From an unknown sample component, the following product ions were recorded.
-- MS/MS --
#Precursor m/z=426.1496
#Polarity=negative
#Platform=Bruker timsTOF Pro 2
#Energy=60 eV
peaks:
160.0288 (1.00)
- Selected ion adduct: [M-H]-
- MolecularFormula: C22H25N3O4S
- Library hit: 6-({4-[2-(4-methylphenyl)ethyl]piperidin-1-yl}sulfonyl)-1,2,3,4-tetrahydroquinazoline-2,4-dione
- What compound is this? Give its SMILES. Cc1ccc(CCC2CCN(S(=O)(=O)c3ccc4[nH]c(=O)[nH]c(=O)c4c3)CC2)cc1
